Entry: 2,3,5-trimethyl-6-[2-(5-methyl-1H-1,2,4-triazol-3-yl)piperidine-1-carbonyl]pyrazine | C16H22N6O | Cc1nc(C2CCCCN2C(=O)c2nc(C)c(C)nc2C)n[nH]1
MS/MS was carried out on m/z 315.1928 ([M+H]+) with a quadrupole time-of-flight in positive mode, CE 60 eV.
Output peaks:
80.0497 [100]; 121.0764 [49]; 122.0750 [9]; 84.0812 [8]; 150.1031 [6]; 134.0713 [5]; 84.0556 [3]; 81.0450 [3]; 96.0555 [3]; 92.0498 [2]; 137.0823 [2]; 110.0718 [2]
Ion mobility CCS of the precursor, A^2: 174.1
